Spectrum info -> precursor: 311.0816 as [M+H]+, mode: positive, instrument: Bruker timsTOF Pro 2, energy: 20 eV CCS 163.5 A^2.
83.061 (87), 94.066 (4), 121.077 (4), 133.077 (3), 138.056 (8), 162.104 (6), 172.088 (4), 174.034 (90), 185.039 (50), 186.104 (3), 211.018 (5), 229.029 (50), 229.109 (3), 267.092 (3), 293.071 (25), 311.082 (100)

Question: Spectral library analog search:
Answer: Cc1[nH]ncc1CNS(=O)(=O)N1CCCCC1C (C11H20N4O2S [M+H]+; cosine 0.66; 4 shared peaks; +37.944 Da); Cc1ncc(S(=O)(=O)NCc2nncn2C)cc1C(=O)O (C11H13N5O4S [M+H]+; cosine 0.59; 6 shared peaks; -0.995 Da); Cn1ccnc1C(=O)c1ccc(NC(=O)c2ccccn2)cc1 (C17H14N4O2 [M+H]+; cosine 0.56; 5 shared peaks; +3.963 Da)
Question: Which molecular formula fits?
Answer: C12H14N4O4S
Question: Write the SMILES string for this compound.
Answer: Cn1cnc(S(=O)(=O)NCCc2cccc(C(=O)O)n2)c1
